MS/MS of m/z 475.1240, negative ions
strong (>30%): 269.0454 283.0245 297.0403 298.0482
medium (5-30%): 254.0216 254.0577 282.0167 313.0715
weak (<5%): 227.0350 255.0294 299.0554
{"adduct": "[M-H]-", "formula": "C23H24O11", "fragments": "313.0715 C17H13O6-, 298.0482 C16H10O6-, 297.0403 C16H9O6-, 269.0454 C15H9O5-, 254.0577 C15H10O4-", "class": "Flavonoids", "groups": "phenol, alcohol, methoxy, glycoside, benzene ring", "smiles": "c1(-c2ccc(OC)cc2)cc(=O)c2c(O)c(OC)c(OC3OC(CO)C(O)C(O)C3O)cc2o1", "name": "linaroside", "reported_from": "Linaria sessilis, Linaria kokanica, Lantana camara, Linaria kurdica", "instrument": "Orbitrap ID-X", "collision_energy": "NCE 60%"}
